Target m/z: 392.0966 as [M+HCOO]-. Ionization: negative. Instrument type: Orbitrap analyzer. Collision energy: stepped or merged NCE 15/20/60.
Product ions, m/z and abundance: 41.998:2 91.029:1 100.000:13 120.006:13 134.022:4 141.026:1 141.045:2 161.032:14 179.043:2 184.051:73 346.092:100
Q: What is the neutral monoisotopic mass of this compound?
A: 347.0994
Q: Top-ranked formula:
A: C16H12F3N5O
Q: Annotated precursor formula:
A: C17H13F3N5O3-
Q: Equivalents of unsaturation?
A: 12
Q: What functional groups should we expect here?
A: amide, benzene ring, pyrazole, pyrimidine, trifluoromethyl
Q: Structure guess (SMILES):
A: Cc1nc(C(=O)Nc2cccc(-c3ccn[nH]3)c2)cc(C(F)(F)F)n1
